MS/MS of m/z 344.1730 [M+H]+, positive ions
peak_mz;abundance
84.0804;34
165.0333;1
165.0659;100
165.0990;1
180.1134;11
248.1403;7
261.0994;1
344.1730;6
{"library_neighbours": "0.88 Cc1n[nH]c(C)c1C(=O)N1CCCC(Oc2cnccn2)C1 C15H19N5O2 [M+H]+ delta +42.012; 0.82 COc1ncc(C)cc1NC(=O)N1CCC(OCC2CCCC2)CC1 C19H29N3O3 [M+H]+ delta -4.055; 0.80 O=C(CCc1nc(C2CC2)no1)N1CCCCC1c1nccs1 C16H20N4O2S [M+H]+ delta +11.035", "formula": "C17H21N5O3", "precursor_ion": "C17H22N5O3+", "groups": "amide, piperidine, pyrimidine", "smiles": "Cc1ncn(CC(=O)N2CCCC(Oc3ncccn3)C2)c(=O)c1C", "instrument": "Orbitrap ID-X", "collision_energy": "20% (normalized)"}
